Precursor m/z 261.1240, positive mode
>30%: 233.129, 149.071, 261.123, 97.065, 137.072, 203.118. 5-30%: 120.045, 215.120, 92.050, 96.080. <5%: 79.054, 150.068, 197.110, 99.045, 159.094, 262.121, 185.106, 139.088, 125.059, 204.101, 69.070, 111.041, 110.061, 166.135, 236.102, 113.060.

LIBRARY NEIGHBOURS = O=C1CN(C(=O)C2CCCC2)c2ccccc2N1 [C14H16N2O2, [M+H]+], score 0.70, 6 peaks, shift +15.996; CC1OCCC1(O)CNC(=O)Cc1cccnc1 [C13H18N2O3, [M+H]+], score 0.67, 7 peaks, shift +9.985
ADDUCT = [M+H-H2O]+
FORMULA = C14H18N2O4
NEUTRAL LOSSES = CO (carbon monoxide) to 233.129, CH2O2 (formic acid (or H2O + CO)) to 215.120
SMILES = Cc1cccc(C(=O)NCC2(C(=O)O)CCOCC2)n1
INSTRUMENT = Bruker timsTOF Pro 2
COLLISION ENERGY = 20 eV
CCS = 158.6
